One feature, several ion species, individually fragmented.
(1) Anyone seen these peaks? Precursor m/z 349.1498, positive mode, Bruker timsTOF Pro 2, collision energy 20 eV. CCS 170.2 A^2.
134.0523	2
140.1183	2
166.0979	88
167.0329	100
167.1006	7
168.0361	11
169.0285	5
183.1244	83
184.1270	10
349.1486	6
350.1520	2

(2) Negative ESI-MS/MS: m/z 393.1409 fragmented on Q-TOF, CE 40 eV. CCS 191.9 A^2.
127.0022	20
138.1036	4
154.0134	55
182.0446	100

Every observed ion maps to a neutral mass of 348.1425 from 349.1498 as [M+H]+; 348.1427 from 393.1409 as [M+HCOO]-.
1. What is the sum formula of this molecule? C17H21FN4OS
2. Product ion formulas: from the [M+H]+ precursor, 183.1244 C8H15N4O+, 167.0329 C9H8FS+, 166.0979 C8H12N3O+
3. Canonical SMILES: Cc1[nH]ncc1CCCNC(=O)NC1CCSc2c(F)cccc21
